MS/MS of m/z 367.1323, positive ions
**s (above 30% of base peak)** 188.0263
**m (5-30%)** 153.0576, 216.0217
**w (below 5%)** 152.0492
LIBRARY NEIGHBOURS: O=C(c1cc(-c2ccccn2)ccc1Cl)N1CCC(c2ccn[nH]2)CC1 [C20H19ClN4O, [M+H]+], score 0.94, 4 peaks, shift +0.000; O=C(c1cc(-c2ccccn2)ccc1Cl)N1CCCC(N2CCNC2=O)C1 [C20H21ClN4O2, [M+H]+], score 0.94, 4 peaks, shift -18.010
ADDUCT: [M+H]+
FORMULA: C20H19ClN4O
FRAGMENTS: 216.0217 C12H7ClNO+; 188.0263 C11H7ClN+; 153.0576 C11H7N+; 152.0492 C11H6N+
SMILES: O=C(c1cc(-c2ccccn2)ccc1Cl)N1CCCC(c2ccn[nH]2)C1
INSTRUMENT: Bruker timsTOF Pro 2
COLLISION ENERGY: 60 eV
CCS: 181.7
